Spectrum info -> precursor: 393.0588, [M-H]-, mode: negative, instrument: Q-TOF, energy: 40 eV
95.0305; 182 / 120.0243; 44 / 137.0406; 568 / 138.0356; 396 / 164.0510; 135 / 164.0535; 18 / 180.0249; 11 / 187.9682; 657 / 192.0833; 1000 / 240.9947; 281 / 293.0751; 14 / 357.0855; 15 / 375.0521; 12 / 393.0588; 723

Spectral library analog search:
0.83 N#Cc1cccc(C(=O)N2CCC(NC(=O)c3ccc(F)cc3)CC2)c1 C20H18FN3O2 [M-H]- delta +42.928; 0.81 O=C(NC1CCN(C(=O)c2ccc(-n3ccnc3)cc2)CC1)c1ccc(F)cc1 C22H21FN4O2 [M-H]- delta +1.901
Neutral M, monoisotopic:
394.0651
Neutral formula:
C19H17Cl2FN2O2
Compound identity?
N-[1-(3,4-dichlorobenzoyl)piperidin-4-yl]-4-fluorobenzamide
Deduced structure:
O=C(NC1CCN(C(=O)c2ccc(Cl)c(Cl)c2)CC1)c1ccc(F)cc1
